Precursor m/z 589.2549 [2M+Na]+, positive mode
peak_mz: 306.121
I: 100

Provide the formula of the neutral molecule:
C16H17N3O2
Instrument:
Bruker timsTOF Pro 2
CE:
20 eV
Collision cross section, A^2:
235.2
